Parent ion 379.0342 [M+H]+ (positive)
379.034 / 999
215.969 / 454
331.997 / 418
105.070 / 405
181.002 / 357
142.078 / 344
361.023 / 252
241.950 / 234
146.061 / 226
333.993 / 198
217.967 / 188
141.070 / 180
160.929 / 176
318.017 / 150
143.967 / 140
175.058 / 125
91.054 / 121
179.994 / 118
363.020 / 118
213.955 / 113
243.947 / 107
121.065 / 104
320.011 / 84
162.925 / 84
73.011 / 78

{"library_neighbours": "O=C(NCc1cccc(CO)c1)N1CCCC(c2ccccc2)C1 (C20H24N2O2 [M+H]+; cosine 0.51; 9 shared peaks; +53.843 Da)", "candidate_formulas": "C17H15ClN2O2S2 (+1.5 ppm), C12H10ClF3N6OS (-2.2 ppm), C14H10F4N2O4S (-7.5 ppm), C11H20ClO8PS (-9.5 ppm); 209 CHNOPSFCl formulas within 10 ppm", "formula": "C17H15ClN2O2S2", "fragments": "331.997 C16H11ClNOS2+, 215.969 C8H7ClNS2+, 105.070 C8H9+", "diagnostic_ions": "91.054 = benzyl/tropylium", "groups": "amide; alcohol; benzene ring; thiophene; thiazole; aryl chloride", "smiles": "Cc1nc(-c2ccc(Cl)s2)sc1C(=O)NCc1cccc(CO)c1", "name": "2-(5-chlorothiophen-2-yl)-N-{[3-(hydroxymethyl)phenyl]methyl}-4-methyl-1,3-thiazole-5-carboxamide", "instrument": "Bruker timsTOF Pro 2", "collision_energy": "20/40/60 eV combined", "ccs": "191.6"}
